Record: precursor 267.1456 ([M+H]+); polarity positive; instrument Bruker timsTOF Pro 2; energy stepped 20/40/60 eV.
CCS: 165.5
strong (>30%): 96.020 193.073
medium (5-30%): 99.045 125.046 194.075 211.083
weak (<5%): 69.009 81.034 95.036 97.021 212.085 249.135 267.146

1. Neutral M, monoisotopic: 266.1379
2. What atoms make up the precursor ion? C12H19N4O3+
3. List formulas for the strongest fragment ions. 211.083 C8H11N4O3+, 193.073 C8H9N4O2+, 125.046 C4H5N4O+, 99.045 C5H7O2+, 96.020 C3H2N3O+, 81.034 C5H5O+
4. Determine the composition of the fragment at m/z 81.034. C5H5O+
5. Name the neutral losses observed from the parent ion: C4H8 (butene) to 211.083
6. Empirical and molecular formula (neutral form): C12H18N4O3
7. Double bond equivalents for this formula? 6
8. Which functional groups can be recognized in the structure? carboxylic acid, amide
9. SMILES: CC(C)(C)n1cnc(C(=O)NCC2(C(=O)O)CC2)n1
